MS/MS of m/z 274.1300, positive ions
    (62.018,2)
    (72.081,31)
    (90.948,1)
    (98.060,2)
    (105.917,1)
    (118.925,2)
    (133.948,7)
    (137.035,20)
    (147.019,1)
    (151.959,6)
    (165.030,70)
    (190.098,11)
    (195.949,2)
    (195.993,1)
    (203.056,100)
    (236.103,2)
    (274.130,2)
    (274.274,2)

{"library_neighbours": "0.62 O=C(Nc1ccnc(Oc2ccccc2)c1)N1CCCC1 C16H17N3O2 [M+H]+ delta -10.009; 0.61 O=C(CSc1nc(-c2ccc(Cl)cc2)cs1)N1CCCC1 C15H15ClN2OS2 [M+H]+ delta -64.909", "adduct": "[M+H]+", "neutral_mass": "273.1226", "candidate_formulas": "C13H15N5O2 (+0.5 ppm), C10H19ClF3N3 (+2.8 ppm), C7H21Cl2N7 (-3.0 ppm), C10H16FN5O3 (-3.6 ppm), C8H16ClN9 (+3.7 ppm); 8 CHNOPSFCl formulas within 5 ppm", "formula": "C13H15N5O2", "fragments": "203.056 C9H7N4O2+, 190.098 C10H12N3O+, 72.081 C4H10N+", "neutral_losses": "C4H9N (pyrrolidine) to 203.056", "smiles": "Cc1noc(-c2ccc(NC(=O)N3CCCC3)cn2)n1", "instrument": "Orbitrap ID-X", "collision_energy": "NCE 30%"}
